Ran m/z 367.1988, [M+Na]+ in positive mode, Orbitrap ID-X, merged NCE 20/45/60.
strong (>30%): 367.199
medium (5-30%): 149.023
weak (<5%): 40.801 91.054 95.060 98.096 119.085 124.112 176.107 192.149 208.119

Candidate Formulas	C18H30F2N2S (-0.6 ppm), C20H28N2O3 (-1.2 ppm), C12H30ClFN6O2 (-2.0 ppm); 15 CHNOPSFCl formulas within 5 ppm
Formula	C20H28N2O3
Fragments	119.085 C9H11+
Rdbe	8
Smiles	O=C(CCC)N1CCCC(COc2ccc(C(=O)NC3CC3)cc2)C1
Name	4-[(1-BUTANOYLPIPERIDIN-3-YL)METHOXY]-N-CYCLOPROPYLBENZAMIDE
